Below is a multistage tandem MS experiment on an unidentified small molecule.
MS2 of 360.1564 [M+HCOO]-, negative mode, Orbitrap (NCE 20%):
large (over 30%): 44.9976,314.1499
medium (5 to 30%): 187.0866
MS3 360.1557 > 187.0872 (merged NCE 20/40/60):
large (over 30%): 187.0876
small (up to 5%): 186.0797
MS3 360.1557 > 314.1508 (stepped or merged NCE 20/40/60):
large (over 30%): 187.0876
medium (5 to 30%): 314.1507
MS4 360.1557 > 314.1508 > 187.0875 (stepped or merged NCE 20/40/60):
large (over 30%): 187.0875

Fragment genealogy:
C18H22N3O5- -(C7H11NO4)-> C11H11N2O-
C18H22N3O5- -(CH2O2)-> C17H20N3O3- -(C6H9NO2)-> C11H11N2O-
Q: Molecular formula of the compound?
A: C17H21N3O3
Q: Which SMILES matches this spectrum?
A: O=C(NCC1CCCO1)Nc1cc2c3c(c1)CCN3C(=O)CC2
